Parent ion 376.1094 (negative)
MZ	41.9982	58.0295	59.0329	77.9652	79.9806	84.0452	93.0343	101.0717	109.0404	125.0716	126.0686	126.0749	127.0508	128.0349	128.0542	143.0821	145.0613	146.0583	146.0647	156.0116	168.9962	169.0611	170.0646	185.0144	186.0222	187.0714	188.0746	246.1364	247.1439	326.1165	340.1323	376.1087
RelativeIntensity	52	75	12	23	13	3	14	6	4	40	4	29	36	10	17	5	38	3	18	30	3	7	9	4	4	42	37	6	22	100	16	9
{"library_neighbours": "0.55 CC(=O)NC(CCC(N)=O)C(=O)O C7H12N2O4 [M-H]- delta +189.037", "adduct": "[M+Cl]-", "neutral_mass": "341.1409", "candidate_formulas": "C15H26ClF2NOS (+2.4 ppm), C21H18F3N (+2.5 ppm), C15H23N3O4S (-2.7 ppm), C13H17F2N7O2 (-3.5 ppm), C11H16F5N7 (+3.7 ppm); 28 CHNOPSFCl formulas within 5 ppm", "formula": "C15H23N3O4S", "diagnostic_ions": "41.9982 = cyanate", "class": "Benzene and substituted derivatives / Benzenesulfonamides", "groups": "amide; methoxy; tertiary amine; sulfonamide; benzene ring; pyrrolidine", "name": "Levosulpiride", "smiles": "CCN1CCCC1CNC(=O)c1cc(S(N)(=O)=O)ccc1OC", "instrument": "Orbitrap ID-X, MSn scans merged into one pseudo-MS2", "collision_energy": "merged NCE 15/20/40/60"}
